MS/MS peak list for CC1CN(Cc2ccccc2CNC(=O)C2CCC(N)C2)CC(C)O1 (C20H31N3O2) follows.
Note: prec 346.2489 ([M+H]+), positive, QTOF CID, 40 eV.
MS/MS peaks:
+++ above 30% of base peak: m/z 214.123 [C14H16NO+], 120.081 [C8H10N+], 218.154 [C14H20NO+], 118.065 [C8H8N+], 93.070 [C7H9+], 121.065, 105.070 [C8H9+]
++ 5-30%: m/z 213.139 [C14H17N2+]
Collision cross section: 185.3
